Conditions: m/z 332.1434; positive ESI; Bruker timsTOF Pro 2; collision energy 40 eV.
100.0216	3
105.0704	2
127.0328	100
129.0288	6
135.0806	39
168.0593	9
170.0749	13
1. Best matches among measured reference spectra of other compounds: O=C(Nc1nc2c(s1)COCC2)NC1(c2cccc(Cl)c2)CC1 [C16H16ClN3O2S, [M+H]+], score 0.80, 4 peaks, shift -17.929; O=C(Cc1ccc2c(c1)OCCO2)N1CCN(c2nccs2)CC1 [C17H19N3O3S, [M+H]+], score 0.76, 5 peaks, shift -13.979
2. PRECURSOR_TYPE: [M+H]+
3. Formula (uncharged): C17H21N3O2S
4. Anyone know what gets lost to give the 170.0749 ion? C10H10O2
5. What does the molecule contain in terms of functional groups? amide; methoxy; tertiary amine; benzene ring; thiazole
6. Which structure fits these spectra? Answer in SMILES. COc1cc(CC(=O)Nc2nc3c(s2)CN(C)CC3)ccc1C
